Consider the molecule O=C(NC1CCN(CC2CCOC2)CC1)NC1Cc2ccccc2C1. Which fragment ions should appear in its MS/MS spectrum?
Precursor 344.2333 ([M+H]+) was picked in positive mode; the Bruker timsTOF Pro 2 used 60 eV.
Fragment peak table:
0-5%: 83.0491
5-30%: 70.0652	91.0542	96.0811	115.0548	117.0703	139.0870
30-100%: 98.0968
